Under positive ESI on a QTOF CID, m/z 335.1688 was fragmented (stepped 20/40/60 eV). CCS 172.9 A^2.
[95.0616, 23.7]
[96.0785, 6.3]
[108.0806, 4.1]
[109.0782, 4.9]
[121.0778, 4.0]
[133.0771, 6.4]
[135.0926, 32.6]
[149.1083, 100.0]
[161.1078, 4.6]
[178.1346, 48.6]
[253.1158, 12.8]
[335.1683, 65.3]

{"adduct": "[M+H]+", "neutral_mass": "334.1605", "candidate_formulas": "C9H22ClF3N8 (+2.2 ppm), C17H20F2N4O (+3.0 ppm), C14H24F2N4OS (-7.1 ppm); 36 CHNOPSFCl formulas within 10 ppm", "formula": "C17H20F2N4O", "smiles": "Cn1nccc1C1CCCCN1CC(=O)Nc1c(F)cccc1F", "name": "N-(2,6-difluorophenyl)-2-[2-(1-methyl-1H-pyrazol-5-yl)piperidin-1-yl]acetamide"}
